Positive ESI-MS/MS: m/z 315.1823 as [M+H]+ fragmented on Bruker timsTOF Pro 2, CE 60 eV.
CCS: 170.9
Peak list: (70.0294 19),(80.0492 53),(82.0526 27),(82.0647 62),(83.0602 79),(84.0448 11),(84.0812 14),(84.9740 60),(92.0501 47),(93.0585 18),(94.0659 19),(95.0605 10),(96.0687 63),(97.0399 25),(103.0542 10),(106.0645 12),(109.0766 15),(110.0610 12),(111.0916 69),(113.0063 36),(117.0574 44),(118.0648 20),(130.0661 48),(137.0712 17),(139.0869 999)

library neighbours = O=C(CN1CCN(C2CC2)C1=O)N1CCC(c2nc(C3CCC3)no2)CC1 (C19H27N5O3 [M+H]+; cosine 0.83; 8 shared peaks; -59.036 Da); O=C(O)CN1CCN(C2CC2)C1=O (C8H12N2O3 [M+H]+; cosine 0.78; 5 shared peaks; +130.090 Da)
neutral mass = 314.1743
candidate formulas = C17H22N4O2 (+2.4 ppm), C13H27FO7 (+3.0 ppm), C9H26N6O4S (+4.5 ppm), C12H23ClN8 (+5.1 ppm), C9H27ClN8S (-5.6 ppm); 28 CHNOPSFCl formulas within 10 ppm
formula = C17H22N4O2
precursor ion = C17H23N4O2+
smiles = n1cccc(C2CCCN2C(=O)CN2CCN(C3CC3)C2=O)c1
